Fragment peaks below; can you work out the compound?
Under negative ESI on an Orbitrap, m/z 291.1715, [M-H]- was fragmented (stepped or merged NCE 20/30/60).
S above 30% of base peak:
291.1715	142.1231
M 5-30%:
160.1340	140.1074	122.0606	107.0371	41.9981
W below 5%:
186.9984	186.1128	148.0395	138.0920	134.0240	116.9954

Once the [M-H]- adduct is accounted for, M = 291.1715 + 1.0073 = 292.1788 Da.
For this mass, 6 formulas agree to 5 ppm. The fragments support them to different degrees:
C16H24N2O3 +0.3 ppm, 94%
C9H24N8OS -2.1 ppm, 85%
C10H25N6O2P +3.8 ppm, 86%
Formula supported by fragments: C16H24N2O3, +0.3 ppm, RDBE 6.
Fragment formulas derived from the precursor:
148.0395 C8H6NO2-, loss of C8H17NO
142.1231 C8H16NO-, loss of C8H7NO2
140.1074 C8H14NO-, loss of C8H9NO2
138.0920 C8H12NO-, loss of C8H11NO2
122.0606 C7H8NO-, loss of C9H15NO2
107.0371 C6H5NO-, loss of C10H18NO2
41.9981 CNO-, loss of C15H23NO2; cyanate
Best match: CCC1(CO)CCN(C(=O)Nc2cccc(OC)c2)CC1 [C16H24N2O3]
